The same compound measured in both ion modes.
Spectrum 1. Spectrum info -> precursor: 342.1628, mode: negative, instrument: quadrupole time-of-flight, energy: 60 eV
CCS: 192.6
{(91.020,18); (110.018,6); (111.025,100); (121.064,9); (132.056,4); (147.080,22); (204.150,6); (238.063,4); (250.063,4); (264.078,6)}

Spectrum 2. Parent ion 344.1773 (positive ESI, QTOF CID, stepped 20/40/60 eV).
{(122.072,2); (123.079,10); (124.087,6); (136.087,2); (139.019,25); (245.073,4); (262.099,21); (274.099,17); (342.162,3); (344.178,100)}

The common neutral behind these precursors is 343.1701 from 342.1628 as [M-H]-, 343.1700 from 344.1773 as [M+H]+.
What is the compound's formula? C19H22FN3O2. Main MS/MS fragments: from the [M+H]+ precursor, 274.099 C14H13FN3O2+; 262.099 C13H13FN3O2+; 245.073 C13H10FN2O2+; 139.019 C7H4FO2+. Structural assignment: Cc1cc(NC(=O)c2ccc(O)cc2F)cnc1N1CCCCC1C.
